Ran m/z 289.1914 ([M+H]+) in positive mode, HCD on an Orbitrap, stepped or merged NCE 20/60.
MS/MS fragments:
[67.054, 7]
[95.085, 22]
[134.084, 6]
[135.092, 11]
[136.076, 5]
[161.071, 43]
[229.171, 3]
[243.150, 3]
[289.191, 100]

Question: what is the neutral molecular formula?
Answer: C17H24N2O2
Question: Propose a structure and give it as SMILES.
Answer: COCC1(C(=O)Nc2cnc3c(c2)CCC3)CCCCC1
